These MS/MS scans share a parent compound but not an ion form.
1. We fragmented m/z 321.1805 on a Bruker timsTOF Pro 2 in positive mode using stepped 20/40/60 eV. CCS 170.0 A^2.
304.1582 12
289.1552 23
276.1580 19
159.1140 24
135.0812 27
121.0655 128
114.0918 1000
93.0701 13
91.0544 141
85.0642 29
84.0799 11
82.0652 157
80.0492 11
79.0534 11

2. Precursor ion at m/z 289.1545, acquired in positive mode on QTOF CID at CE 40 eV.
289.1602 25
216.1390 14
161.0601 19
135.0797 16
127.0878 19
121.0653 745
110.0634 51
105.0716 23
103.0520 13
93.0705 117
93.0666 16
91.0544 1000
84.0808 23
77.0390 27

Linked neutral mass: 320.1732 from 321.1805 as [M+H]+; 320.1734 from 289.1545 as [M+H-CH3OH]+
Formula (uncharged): C17H24N2O4. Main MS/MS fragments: from the [M+H-CH3OH]+ precursor, 121.0653 C8H9O+, 93.0705 C7H9+, 91.0544 C7H7+. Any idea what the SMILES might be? COCC1(C(N)=O)CCCN1C(=O)CCc1ccccc1OC.
